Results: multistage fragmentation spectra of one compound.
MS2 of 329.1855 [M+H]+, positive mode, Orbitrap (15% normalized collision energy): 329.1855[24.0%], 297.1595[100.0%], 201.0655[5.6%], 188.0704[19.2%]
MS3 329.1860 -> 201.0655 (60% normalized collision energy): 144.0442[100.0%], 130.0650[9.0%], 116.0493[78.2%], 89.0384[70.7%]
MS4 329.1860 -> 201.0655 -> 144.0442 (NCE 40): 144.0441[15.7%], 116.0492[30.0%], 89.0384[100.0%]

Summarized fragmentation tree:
C19H25N2O3+ -(C8H16O)-> C11H9N2O2+ -(C2H3NO)-> C9H6NO+
formula	C19H24N2O3
smiles	COC(=O)c1cn(CC(=O)N2C(C)CCCC2C)c2ccccc12
